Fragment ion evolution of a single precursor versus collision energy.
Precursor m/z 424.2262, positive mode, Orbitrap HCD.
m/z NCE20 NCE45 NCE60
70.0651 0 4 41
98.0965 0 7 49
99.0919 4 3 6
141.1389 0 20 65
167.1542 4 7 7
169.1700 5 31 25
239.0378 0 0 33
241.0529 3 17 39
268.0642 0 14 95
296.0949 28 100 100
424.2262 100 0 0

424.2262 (C24H31ClN5+) is most intense at low collision energy but is overtaken by 296.0949 (C17H15ClN3+) at high collision energy.
1. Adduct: [M+H]+
2. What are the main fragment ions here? 296.0949 C17H15ClN3+, 268.0642 C15H11ClN3+, 241.0529 C14H10ClN2+, 239.0378 C14H8ClN2+, 169.1700 C10H21N2+, 141.1389 C8H17N2+, 98.0965 C6H12N+, 70.0651 C4H8N+
3. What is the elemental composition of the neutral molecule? C24H30ClN5
4. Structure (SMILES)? CCCN1CCN(CCCNc2nc(-c3ccc(Cl)cc3)nc3ccccc23)CC1
5. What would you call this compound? 2-(4-chlorophenyl)-N-[3-(4-propylpiperazin-1-yl)propyl]quinazolin-4-amine
